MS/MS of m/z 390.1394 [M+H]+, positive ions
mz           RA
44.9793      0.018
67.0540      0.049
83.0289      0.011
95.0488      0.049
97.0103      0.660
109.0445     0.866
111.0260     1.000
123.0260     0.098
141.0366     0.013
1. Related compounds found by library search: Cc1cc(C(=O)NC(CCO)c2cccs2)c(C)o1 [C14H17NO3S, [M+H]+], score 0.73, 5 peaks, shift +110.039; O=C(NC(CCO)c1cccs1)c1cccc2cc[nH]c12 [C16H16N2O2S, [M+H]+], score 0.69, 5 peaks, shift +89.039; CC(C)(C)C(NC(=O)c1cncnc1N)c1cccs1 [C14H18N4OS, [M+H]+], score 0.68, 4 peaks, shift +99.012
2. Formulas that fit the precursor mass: C18H20FN5O2S (-0.1 ppm), C16H14F3N9 (-0.8 ppm), C14H23ClF3N3O4 (-2.0 ppm), C15H27ClF2NO4P (-3.4 ppm); 55 CHNOPSFCl formulas within 5 ppm
3. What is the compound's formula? C18H20FN5O2S
4. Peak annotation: 111.0260 C6H7S+, 109.0445 C7H6F+, 97.0103 C5H5S+
5. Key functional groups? alcohol; urea; benzene ring; thiophene; aryl fluoride
6. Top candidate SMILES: Cc1c(NC(=O)NC(CCO)c2cccs2)nnn1Cc1ccccc1F
7. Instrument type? Orbitrap ID-X
8. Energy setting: 60% (normalized)
